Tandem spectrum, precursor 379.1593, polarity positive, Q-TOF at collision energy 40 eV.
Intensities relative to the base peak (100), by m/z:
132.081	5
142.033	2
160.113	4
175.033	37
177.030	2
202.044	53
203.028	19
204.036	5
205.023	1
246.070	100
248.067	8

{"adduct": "[M+H]+", "neutral_mass": "378.1514", "precursor_ion": "C21H23N4OS+", "fragments": "246.070 C12H12N3OS+, 202.044 C10H8N3S+, 175.033 C9H7N2S+", "formula": "C21H22N4OS", "rdbe": "13", "groups": "amide; aniline nitrogen; benzene ring; pyridine; thiazole", "smiles": "c12ccccc1CCCN2CCNC(=O)Cc1csc(-c2cccnc2)n1"}
